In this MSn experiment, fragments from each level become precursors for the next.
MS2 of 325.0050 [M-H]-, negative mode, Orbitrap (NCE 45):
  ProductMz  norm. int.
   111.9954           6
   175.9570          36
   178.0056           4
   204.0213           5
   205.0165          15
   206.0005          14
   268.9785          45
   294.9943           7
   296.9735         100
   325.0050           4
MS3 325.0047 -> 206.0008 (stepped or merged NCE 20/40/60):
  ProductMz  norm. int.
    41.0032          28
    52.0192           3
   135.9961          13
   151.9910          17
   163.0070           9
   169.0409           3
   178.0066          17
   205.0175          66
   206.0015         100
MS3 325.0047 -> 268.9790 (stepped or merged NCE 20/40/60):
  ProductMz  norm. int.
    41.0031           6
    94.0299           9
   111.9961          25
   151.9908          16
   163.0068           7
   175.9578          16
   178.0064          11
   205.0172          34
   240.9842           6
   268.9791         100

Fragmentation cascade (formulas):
C13H10ClN2O4S- -(C3H4O)-> C10H6ClN2O3S-
{"formula": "C13H11ClN2O4S", "smiles": "O=S(=O)(Nc1ccc2c(c1)OCCO2)c1ccc(Cl)nc1"}
